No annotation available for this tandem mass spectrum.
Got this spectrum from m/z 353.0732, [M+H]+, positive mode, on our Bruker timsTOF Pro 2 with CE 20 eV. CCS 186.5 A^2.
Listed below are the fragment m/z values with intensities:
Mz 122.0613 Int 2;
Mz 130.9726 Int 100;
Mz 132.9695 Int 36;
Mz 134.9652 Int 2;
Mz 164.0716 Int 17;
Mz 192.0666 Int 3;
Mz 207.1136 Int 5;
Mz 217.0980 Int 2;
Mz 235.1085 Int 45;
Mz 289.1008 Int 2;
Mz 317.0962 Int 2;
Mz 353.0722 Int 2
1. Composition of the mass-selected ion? C16H18ClN2O3S+
2. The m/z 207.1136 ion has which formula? C11H15N2O2+
3. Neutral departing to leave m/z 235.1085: C4H3ClS
4. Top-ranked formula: C16H17ClN2O3S
5. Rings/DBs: 9
6. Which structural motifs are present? amide; benzene ring; thiophene; aryl chloride
7. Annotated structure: CC(=O)Nc1ccc(OCC(=O)N(C)Cc2ccc(Cl)s2)cc1
8. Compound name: N-[(5-chlorothiophen-2-yl)methyl]-2-(4-acetamidophenoxy)-N-methylacetamide
